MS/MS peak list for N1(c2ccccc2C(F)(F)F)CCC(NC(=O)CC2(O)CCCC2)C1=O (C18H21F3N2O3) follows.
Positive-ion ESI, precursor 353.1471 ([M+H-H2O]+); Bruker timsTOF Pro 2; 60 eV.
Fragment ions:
<mass_to_charge>81.073 89.104 102.034 109.066 118.072 126.041 127.035 133.047 154.047 157.998 225.083 322.059</mass_to_charge>
<rel_int>41 5 25 27 2 5 44 7 100 6 38 3</rel_int>
<annotation>"" "" "C7H4N+" "" "" "C5H6N2O2+" "C7H5F2+" "" "C8H6F2N+" "" "C11H11F2N2O+" ""</annotation>
CCS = 181.8
